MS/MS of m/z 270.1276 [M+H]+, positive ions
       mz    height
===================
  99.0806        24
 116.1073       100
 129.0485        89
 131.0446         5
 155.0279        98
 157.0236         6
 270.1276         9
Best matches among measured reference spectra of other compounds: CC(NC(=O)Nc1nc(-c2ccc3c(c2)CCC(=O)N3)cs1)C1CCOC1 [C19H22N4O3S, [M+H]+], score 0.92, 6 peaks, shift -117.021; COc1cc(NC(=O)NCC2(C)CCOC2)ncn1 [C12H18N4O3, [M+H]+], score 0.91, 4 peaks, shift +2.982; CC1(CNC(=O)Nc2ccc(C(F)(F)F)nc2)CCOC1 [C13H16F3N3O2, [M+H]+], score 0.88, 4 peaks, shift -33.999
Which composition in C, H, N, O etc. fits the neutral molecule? C12H19N3O2S
Calculated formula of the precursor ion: C12H20N3O2S+
Identify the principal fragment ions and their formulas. 155.0279 C6H7N2OS+, 129.0485 C5H9N2S+, 116.1073 C6H14NO+
What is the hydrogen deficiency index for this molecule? 5
What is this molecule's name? 3-(4-ethyl-1,3-thiazol-2-yl)-1-[1-(oxolan-2-yl)ethyl]urea
Structural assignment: CCc1csc(NC(=O)NC(C)C2CCCO2)n1
Instrument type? Bruker timsTOF Pro 2
Collision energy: 20 eV
CCS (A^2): 158.5
